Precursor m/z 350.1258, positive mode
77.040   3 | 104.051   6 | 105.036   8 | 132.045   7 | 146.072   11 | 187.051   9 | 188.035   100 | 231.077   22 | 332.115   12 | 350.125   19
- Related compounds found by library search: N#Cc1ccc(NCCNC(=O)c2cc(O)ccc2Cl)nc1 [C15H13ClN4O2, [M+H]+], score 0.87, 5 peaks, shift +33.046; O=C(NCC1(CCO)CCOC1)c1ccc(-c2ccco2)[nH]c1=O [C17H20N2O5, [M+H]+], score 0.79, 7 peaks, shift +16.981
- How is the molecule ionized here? [M+H]+
- Possible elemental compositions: C13H18F3N5OS (+0.3 ppm), C18H15N5O3 (+3.0 ppm), C11H24FNO8S (-6.1 ppm), C15H21F2NO4S (+7.4 ppm), C16H25Cl2NO3 (-7.5 ppm); 78 CHNOPSFCl formulas within 10 ppm
- Anyone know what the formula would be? C18H15N5O3
- Can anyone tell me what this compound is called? N-{2-[(3-cyanopyridin-2-yl)amino]ethyl}-6-(furan-2-yl)-2-oxo-1,2-dihydropyridine-3-carboxamide
- What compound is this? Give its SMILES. N#Cc1cccnc1NCCNC(=O)c1ccc(-c2ccco2)[nH]c1=O
- MS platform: Bruker timsTOF Pro 2
- CE: 20/40/60 eV combined
- CCS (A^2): 186.2
